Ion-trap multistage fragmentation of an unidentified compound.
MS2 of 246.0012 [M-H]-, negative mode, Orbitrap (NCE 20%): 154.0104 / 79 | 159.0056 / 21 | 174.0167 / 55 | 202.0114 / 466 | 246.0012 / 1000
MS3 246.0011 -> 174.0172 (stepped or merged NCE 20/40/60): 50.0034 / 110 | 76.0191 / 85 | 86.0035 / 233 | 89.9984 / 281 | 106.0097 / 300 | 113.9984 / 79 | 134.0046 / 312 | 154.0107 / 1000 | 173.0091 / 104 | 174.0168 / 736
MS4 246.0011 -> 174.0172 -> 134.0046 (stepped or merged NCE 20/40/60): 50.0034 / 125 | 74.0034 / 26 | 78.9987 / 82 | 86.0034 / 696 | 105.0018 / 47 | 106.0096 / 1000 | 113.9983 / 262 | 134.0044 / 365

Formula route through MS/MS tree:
C9H3F3NO4- -(C2O3)-> C7H3F3NO- -(F2H2)-> C7HFNO-
FORMULA	C9H4F3NO4
SMILES	O=C(O)c1cc2c(C(F)(F)F)cc(=O)[nH]c2o1
